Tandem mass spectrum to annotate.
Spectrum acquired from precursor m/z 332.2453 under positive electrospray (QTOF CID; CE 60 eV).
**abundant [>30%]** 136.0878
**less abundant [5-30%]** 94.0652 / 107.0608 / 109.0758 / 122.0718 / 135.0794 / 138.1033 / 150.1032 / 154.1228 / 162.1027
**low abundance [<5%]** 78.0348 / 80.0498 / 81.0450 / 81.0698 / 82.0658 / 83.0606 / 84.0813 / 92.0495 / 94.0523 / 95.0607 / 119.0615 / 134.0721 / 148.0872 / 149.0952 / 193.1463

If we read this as [M+H]+, the neutral should be 332.2453 - 1.0073 = 331.2380 Da.
Entry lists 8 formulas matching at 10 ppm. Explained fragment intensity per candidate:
C15H30FN5O2 -1.0 ppm, 24%
C18H29N5O +2.5 ppm, 100%
C16H34N3O2P -2.5 ppm, 22%
Best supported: C18H29N5O, mass error +2.5 ppm, RDBE 7.
The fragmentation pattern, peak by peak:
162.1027 C9H12N3+, loss of C9H18N2O
154.1228 C9H16NO+, loss of C9H14N4
150.1032 C8H12N3+, loss of C10H18N2O
138.1033 C7H12N3+, loss of C11H18N2O
136.0878 C7H10N3+, loss of C11H20N2O
135.0794 C9H11O+, loss of C9H19N5
122.0718 C6H8N3+, loss of C12H22N2O
94.0652 C6H8N+, loss of C12H22N4O
84.0813 C5H10N+, loss of C13H20N4O
Q: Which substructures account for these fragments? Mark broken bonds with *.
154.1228 *CN1CCOC2(CCCC2)C1
84.0813 *CCN(C)CC*
Solution: 9-{[2-(4-methylpiperazin-1-yl)pyrimidin-5-yl]methyl}-6-oxa-9-azaspiro[4.5]decane (C18H29N5O), SMILES CN1CCN(c2ncc(CN3CCOC4(CCCC4)C3)cn2)CC1.
